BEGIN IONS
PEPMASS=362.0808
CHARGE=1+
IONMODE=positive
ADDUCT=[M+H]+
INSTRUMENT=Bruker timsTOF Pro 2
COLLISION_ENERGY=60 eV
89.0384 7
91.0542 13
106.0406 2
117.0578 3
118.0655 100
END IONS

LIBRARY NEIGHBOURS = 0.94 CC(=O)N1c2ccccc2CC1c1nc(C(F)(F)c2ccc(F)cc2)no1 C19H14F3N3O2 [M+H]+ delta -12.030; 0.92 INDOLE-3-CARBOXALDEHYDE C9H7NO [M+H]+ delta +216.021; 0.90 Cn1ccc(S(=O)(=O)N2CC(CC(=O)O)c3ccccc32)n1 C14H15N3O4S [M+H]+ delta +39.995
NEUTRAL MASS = 361.0732
FORMULA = C16H15N3O5S
GROUPS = amide; aniline nitrogen; nitro; sulfonamide; benzene ring
SMILES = Cc1ccc(S(=O)(=O)N2c3ccccc3CC2C(N)=O)cc1[N+](=O)[O-]
NAME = (2S)-1-(4-methyl-3-nitrobenzenesulfonyl)-2,3-dihydro-1H-indole-2-carboxamide
